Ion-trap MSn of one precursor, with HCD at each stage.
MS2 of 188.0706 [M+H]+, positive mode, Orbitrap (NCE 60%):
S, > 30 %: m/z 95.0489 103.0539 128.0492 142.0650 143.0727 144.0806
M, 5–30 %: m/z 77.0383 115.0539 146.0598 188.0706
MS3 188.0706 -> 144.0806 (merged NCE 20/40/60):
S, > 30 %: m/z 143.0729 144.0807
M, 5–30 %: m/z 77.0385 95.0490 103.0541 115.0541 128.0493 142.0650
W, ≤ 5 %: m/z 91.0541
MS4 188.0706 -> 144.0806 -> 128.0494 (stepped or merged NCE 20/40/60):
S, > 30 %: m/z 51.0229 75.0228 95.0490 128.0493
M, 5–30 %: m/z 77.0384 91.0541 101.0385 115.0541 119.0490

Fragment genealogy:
C11H10NO2+ -(CO2)-> C10H10N+ -(CH4)-> C9H6N+
1. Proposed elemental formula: C11H9NO2
2. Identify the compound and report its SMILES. Cc1ccc2cc(C(=O)O)ccc2n1
3. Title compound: 2-methylquinoline-6-carboxylic acid
